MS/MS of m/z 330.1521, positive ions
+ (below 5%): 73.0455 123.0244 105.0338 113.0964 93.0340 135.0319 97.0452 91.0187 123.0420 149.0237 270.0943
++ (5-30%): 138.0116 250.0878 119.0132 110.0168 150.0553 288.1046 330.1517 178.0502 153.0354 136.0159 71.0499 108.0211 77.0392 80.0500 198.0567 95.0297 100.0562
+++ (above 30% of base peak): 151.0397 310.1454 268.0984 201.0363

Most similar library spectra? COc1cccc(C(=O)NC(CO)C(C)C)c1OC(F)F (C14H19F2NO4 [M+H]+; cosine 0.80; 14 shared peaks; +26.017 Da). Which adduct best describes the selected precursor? [M+H]+. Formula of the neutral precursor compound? C16H21F2NO4. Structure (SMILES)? COc1cccc(C(=O)NC2CC(OC(C)C)C2)c1OC(F)F. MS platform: Bruker timsTOF Pro 2. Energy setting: 20/40/60 eV combined. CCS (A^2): 172.4.
